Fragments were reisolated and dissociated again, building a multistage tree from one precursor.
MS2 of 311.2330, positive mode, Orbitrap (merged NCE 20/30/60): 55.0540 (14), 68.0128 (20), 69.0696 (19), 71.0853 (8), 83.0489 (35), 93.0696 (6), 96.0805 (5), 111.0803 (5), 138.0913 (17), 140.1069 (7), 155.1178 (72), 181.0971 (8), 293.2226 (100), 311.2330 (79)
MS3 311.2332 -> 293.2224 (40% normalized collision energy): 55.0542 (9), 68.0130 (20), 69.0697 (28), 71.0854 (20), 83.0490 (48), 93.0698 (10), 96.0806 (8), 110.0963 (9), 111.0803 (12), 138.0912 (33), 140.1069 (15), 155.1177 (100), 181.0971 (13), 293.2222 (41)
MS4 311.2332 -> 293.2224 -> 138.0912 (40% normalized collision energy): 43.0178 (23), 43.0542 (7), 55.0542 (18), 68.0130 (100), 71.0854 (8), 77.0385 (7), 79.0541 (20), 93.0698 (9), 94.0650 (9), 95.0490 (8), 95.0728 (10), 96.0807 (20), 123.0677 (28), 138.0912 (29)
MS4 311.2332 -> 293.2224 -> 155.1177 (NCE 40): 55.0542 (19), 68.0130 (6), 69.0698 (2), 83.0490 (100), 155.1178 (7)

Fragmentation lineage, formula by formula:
C17H31N2O3+ -(H2O)-> C17H29N2O2+ -(C9H17NO)-> C8H12NO+
C17H31N2O3+ -(H2O)-> C17H29N2O2+ -(C9H14O)-> C8H15N2O+
Identify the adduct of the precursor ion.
[M+H]+
Which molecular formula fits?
C17H30N2O3
Please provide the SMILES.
CCCCCC(O)CCC(=O)NNC1=CC(=O)CC(C)(C)C1
